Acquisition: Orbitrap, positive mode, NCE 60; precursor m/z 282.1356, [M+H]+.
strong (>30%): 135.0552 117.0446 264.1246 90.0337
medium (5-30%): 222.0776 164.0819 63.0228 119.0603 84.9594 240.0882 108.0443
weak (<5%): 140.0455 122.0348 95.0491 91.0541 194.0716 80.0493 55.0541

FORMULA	C15H15N5O
SMILES	Cc1nc(C(=O)Nc2cc3n(n2)CCCC3)ccc1C#N
